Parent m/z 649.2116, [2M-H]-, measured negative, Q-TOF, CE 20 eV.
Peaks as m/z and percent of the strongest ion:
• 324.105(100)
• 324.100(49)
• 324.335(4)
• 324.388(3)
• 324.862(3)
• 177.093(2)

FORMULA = C14H19N3O4S
PRECURSOR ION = C28H37N6O8S2-
